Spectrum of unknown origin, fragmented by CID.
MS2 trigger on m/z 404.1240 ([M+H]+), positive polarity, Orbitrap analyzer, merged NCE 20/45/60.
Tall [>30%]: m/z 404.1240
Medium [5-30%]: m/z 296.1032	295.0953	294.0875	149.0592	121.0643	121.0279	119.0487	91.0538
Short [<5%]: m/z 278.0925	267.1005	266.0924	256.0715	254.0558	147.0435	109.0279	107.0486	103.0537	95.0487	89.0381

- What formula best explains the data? C22H17N3O5
- Deduced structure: C1Oc2ccccc2OC1Cn1cc(NC(=O)c2cc(=O)c3ccccc3o2)cn1
